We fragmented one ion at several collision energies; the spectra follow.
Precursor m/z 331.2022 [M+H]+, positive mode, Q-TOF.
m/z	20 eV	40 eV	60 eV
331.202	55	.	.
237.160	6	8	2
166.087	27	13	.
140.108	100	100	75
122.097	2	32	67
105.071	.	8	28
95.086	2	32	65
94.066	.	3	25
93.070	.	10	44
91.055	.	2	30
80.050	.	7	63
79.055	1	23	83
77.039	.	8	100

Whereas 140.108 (C8H14NO+) is the most intense fragment under gentle conditions, 77.039 (C6H5+) prevails under harsh ones.
What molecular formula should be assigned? C19H26N2O3. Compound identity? N-(1-phenoxybutan-2-yl)-10-oxa-4-azatricyclo[5.2.1.0,2,6]decane-4-carboxamide. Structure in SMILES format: C(CC)(COc1ccccc1)NC(=O)N1CC2C3CCC(O3)C2C1.
